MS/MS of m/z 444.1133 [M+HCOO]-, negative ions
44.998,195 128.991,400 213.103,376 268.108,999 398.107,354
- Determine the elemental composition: C21H19ClFN3O2
- Interpreted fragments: 398.107 C21H18ClFN3O2-, 268.108 C15H14N3O2-, 213.103 C13H13N2O-, 128.991 C6H3ClF-
- In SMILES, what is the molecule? O=C(NCc1nn(C2CCCC2)c(=O)c2ccccc12)c1c(F)cccc1Cl
- Instrument: Orbitrap ID-X
- Which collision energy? NCE 20%
